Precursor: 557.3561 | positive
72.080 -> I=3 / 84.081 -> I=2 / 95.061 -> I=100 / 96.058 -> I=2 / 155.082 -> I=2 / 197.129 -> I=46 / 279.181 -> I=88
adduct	[2M+H]+
formula	C14H22N4O2
precursor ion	C28H45N8O4+
fragments	279.181 C14H23N4O2+, 197.129 C10H17N2O2+, 95.061 C5H7N2+
rdbe	6
groups	amide; lactam; pyrazole
smiles	CC(C)N(Cc1cnn(C)c1)C(=O)C1CC(=O)N(C)C1
instrument	Bruker timsTOF Pro 2
collision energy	stepped 20/40/60 eV
ccs	225.5
